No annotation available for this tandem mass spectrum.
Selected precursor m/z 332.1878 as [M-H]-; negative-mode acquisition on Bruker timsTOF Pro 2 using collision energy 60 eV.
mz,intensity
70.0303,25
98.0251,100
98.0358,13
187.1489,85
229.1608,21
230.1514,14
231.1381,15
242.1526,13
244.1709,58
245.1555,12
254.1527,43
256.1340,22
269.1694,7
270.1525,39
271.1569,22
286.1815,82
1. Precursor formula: C19H26NO4-
2. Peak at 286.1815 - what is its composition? C18H24NO2-
3. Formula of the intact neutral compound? C19H27NO4
4. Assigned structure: CC(O)(CNC(=O)c1ccc2c(c1)C(C)(C)CCC2(C)C)C(=O)O
